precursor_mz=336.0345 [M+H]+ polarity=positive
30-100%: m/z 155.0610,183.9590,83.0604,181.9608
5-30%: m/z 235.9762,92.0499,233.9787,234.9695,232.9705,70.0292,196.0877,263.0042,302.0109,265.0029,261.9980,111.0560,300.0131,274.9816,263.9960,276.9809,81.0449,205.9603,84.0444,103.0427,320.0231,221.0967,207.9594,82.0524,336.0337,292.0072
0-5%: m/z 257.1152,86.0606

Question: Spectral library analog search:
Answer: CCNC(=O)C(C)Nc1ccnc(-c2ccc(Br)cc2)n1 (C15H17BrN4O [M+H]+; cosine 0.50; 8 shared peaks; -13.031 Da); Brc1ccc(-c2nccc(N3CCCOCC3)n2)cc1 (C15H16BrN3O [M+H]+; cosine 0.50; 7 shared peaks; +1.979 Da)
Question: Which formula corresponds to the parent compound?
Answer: C14H14BrN3O2
Question: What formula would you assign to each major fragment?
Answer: 233.9787 C10H7BrN2+; 232.9705 C10H6BrN2+; 196.0877 C12H10N3+; 155.0610 C10H7N2+; 70.0292 C3H4NO+
Question: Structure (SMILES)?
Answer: OC1CN(c2ccnc(-c3ccc(Br)cc3)n2)CC1O
Question: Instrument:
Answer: Bruker timsTOF Pro 2
Question: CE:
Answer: 60 eV
Question: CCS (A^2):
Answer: 171.4
